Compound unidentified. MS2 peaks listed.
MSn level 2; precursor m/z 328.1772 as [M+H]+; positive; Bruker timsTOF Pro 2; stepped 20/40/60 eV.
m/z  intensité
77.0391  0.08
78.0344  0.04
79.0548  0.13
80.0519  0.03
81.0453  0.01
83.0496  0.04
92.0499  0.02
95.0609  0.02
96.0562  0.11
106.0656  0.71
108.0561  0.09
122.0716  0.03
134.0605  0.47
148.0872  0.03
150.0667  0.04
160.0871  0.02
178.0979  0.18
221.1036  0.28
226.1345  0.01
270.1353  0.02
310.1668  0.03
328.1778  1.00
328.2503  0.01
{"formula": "C17H21N5O2", "name": "1-cyclopropyl-N-[(3S,4S)-3-[(pyrimidin-4-yl)amino]oxan-4-yl]-1H-pyrrole-2-carboxamide", "smiles": "O=C(NC1CCOCC1Nc1ccncn1)c1cccn1C1CC1"}
